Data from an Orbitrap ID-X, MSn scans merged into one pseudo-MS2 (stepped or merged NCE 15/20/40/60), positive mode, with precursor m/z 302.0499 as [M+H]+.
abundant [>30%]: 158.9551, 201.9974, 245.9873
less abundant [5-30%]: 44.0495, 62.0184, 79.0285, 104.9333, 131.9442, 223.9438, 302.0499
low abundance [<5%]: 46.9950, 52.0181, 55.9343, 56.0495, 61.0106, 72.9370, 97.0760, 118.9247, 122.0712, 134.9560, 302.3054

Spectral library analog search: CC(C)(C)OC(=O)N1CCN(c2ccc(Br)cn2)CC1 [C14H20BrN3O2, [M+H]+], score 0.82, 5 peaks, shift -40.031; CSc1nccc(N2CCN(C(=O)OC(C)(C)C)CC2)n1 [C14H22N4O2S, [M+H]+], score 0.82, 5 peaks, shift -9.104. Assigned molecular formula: C11H16BrN3O2. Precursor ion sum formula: C11H17BrN3O2+. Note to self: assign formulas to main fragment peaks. 245.9873 C7H9BrN3O2+; 201.9974 C6H9BrN3+; 158.9551 C4H4BrN2+; 79.0285 C4H3N2+; 56.0495 C3H6N+; 44.0495 C2H6N+. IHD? 5. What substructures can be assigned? carbamate, imidazole, aryl bromide. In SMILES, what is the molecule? CC(C)(C)OC(=O)N1CCn2cnc(Br)c2C1.
